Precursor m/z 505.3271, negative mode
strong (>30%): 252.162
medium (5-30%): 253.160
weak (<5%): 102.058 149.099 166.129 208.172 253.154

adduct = [2M-H]-
formula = C14H23NO3
fragments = 252.162 C14H22NO3-
groups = carboxylic acid, amide
smiles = CC(C)=CC1C(C(=O)NCCCC(=O)O)C1(C)C
name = 4-{[2,2-dimethyl-3-(2-methylprop-1-en-1-yl)cyclopropyl]formamido}butanoic acid
instrument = Bruker timsTOF Pro 2
collision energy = 20/40/60 eV combined
ccs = 231.7
